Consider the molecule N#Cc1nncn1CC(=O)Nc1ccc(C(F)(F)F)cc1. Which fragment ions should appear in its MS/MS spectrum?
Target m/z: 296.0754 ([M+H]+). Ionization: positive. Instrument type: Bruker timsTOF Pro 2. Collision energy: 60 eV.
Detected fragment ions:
77.0394 ... 7
95.0323 ... 16
104.0504 ... 41
105.0577 ... 22
109.0457 ... 5
125.0204 ... 5
127.0361 ... 74
134.0410 ... 9
142.0468 ... 4
145.0268 ... 100
154.0470 ... 20
174.0534 ... 68
CCS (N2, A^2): 174.2
